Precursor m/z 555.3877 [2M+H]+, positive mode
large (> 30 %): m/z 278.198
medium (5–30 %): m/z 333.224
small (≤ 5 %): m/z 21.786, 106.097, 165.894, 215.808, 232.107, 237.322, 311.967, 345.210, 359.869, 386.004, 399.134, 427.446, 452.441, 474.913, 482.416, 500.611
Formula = C14H23N5O
Smiles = CCc1c(C(=O)N2CC3CCCC3(N)C2)nnn1CC
Instrument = Bruker timsTOF Pro 2
Collision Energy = 20 eV
Ccs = 289.8
